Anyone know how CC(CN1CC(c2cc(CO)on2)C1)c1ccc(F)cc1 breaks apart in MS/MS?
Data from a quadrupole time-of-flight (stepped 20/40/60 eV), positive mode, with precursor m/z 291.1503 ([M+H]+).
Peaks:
MZ,Intensity
109.0452,999
291.1510,571
137.0764,140
83.0297,70
155.0819,70
126.0553,42
Collision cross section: 173.9
